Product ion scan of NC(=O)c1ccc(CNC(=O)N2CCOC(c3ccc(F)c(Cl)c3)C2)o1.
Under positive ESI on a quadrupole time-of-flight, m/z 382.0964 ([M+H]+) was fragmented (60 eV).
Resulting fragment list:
# mass/charge,relative abundance,Ion
124.039,100,C6H6NO2+
79.018,99,C5H3O+
148.057,81,C9H7FN+
96.045,77,C5H6NO+
137.064,69,C8H8FN+
143.007,51,C7H5ClF+
146.054,46,
171.025,45,
136.056,32,C8H7FN+
81.033,31,C5H5O+
135.049,30,C8H6FN+
163.080,24,C10H10FN+
150.020,24,
162.071,21,C10H9FN+
134.053,21,C9H7F+
121.045,20,C8H6F+
161.064,17,C10H8FN+
102.045,17,
117.056,17,
133.045,17,C9H6F+
